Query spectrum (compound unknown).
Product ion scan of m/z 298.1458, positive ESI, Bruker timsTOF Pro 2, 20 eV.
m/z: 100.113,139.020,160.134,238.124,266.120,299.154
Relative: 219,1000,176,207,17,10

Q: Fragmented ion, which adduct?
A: [M+H]+
Q: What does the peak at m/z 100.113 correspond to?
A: C6H14N+
Q: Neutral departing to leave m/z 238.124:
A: C2H4O2
Q: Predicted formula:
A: C15H20FNO4
Q: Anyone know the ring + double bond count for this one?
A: 6
Q: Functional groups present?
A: ester, amide, phenol, methoxy, benzene ring, aryl fluoride
Q: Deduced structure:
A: CCC(C)CC(NC(=O)c1ccc(O)c(F)c1)C(=O)OC
